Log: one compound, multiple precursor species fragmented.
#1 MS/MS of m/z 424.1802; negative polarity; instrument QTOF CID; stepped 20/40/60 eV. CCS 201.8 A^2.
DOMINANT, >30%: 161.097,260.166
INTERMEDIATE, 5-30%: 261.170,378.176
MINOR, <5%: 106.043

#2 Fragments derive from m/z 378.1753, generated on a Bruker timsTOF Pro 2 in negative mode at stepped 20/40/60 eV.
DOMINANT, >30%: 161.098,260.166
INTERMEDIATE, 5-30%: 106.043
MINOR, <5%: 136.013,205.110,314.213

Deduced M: 379.1820 from 424.1802 as [M+HCOO]-; 379.1826 from 378.1753 as [M-H]-.
FORMULA	C20H29NO4S
FRAGMENTS	from the [M-H]- precursor, 260.166 C16H22NO2-; 161.098 C11H13O-; 106.043 C7H6O-
SMILES	CCCCN(C(=O)C1CC(C)(C)Oc2ccccc21)C1CCS(=O)(=O)C1
